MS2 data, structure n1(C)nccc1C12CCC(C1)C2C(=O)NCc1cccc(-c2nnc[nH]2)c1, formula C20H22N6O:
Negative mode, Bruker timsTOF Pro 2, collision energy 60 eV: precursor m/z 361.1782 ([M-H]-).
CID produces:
144.0562 29
157.0641 40
169.0511 6
171.0674 100
173.0829 10
196.0870 13
199.0626 18
239.0945 14
